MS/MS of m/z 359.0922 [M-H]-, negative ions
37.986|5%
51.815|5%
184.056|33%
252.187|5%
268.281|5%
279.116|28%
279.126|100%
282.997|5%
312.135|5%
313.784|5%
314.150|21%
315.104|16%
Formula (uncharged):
C17H17ClN4O3
Annotated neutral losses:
CO2 (carbon dioxide) to 315.104
What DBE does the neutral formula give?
11
What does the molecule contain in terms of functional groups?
carboxylic acid, amide, benzene ring, pyrrolidine, pyrimidine, aryl chloride
Can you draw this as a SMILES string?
O=C(NC(C(=O)O)c1ccccc1)c1nc(N2CCCC2)ncc1Cl
Instrument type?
Bruker timsTOF Pro 2
Energy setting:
20 eV
CCS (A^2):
270.1
